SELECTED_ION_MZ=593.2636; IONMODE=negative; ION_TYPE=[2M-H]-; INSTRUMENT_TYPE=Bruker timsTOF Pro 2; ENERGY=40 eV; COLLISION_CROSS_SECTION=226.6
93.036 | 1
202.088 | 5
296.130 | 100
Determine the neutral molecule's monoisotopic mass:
297.1365
Which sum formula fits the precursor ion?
C36H37N2O6-
What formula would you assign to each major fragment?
296.130 C18H18NO3-; 202.088 C12H12NO2-
m/z 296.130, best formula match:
C18H18NO3-
What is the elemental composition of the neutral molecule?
C18H19NO3
Index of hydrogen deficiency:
10
Which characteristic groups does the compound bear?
amide; phenol; benzene ring; pyrrolidine
Propose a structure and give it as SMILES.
Cc1ccc(C(=O)N2CCC(Oc3ccccc3)C2)cc1O
Compound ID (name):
2-methyl-5-[(3S)-3-phenoxypyrrolidine-1-carbonyl]phenol
